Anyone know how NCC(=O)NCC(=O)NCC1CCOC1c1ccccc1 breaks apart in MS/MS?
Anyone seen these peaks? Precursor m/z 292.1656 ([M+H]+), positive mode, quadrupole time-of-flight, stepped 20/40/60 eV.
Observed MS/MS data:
# abundant (above 30% of base peak)
87.056 [C3H7N2O+] 115.051 [C4H7N2O2+] 127.051 [C5H7N2O2+] 128.063 [C10H8+] 143.086 [C11H11+]
# less abundant (5-30%)
91.055 [C7H7+] 99.056 [C4H7N2O+] 132.075 161.096 [C11H13O+] 235.146 [C13H19N2O2+]
# low abundance (below 5%)
131.086 [C10H11+] 132.079 160.110 [C6H14N3O2+] 160.113 [C11H14N+] 178.120 178.125 [C11H16NO+]
CCS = 170.4
